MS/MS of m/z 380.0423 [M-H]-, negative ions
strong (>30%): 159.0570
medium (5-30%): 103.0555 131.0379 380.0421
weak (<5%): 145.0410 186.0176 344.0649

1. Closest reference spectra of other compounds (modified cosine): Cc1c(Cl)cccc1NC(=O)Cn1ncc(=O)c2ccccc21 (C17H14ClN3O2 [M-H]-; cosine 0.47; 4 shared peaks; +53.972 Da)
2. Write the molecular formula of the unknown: C17H11ClF3N3O2
3. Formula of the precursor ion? C17H10ClF3N3O2-
4. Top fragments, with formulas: 145.0410 C8H5N2O-
5. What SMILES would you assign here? O=C(Cn1ncc(=O)c2ccccc21)Nc1c(Cl)cccc1C(F)(F)F
6. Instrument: Bruker timsTOF Pro 2
7. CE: 20/40/60 eV combined
8. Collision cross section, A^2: 179.8
